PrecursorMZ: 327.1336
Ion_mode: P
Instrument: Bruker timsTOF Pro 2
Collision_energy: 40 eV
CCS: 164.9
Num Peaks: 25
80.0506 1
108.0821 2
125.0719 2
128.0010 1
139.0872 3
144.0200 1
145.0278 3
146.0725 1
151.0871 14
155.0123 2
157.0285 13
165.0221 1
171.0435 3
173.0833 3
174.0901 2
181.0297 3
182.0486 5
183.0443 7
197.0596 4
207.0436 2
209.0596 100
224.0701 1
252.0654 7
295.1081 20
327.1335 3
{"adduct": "[M+H]+", "neutral_mass": "326.1258", "formula": "C13H19ClN6O2", "smiles": "COCCN1C(=O)NC2CN(c3ncnc(N)c3Cl)CCC21"}
